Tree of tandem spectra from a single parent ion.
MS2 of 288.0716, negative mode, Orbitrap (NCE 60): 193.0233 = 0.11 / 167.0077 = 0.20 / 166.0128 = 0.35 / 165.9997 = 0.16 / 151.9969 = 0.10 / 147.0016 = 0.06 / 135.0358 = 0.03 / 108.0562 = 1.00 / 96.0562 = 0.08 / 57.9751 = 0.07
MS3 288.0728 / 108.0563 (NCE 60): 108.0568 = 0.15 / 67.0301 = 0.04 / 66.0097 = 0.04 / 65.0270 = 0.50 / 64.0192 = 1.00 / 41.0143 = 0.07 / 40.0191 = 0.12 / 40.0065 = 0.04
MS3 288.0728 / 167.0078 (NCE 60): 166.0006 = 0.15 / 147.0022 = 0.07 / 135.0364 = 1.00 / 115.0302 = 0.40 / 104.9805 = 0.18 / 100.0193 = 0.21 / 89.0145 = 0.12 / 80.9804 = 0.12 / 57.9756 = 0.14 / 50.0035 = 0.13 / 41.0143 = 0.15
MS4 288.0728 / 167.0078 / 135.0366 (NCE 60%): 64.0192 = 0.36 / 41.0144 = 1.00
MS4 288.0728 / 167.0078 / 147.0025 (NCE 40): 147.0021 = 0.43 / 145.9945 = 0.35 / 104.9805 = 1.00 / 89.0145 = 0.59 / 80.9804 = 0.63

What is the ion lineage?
C13H11FN5S-, minus C8H5FN2S gives C5H6N3-
C13H11FN5S-, minus C6H7N3 gives C7H4FN2S-, minus S gives C7H4FN2-
C13H11FN5S-, minus C6H7N3 gives C7H4FN2S-, minus FH gives C7H3N2S-
adduct: [M-H]-
formula: C13H12FN5S
smiles: Cc1nc(C2CN(c3nc4cccc(F)c4s3)C2)n[nH]1
